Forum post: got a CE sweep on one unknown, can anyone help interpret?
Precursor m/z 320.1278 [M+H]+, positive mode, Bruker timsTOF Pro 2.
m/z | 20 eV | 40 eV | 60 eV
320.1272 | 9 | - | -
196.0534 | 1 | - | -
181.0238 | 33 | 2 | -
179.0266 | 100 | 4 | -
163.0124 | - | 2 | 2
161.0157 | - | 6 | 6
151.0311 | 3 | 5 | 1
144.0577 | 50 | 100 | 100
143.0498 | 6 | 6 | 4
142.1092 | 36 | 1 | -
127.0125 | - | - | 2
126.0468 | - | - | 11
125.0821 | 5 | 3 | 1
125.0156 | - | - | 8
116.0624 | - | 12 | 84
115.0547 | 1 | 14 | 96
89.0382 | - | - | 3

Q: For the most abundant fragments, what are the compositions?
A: 179.0266 C10H8ClO+, 142.1092 C5H12N5+, 126.0468 C10H6+, 116.0624 C9H8+, 115.0547 C9H7+
Q: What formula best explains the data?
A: C15H18ClN5O
Q: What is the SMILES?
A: n1nnc(C(CCC)NC(=O)C2CC2c2cccc(Cl)c2)[nH]1
